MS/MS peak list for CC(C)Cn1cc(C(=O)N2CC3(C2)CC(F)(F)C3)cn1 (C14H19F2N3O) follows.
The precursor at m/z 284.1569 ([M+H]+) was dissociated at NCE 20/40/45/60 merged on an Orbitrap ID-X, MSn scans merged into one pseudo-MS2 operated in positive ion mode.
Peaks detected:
51.0229 0.05 C4H3+
53.0021 0.04 C3HO+
57.0697 0.05 C4H9+
68.0130 0.07 C3H2NO+
89.0384 0.04
95.0238 1.00 C4H3N2O+
97.0446 0.12 C6H6F+
151.0865 0.27 C8H11N2O+
158.0599 0.03
284.1572 0.77 C14H20F2N3O+
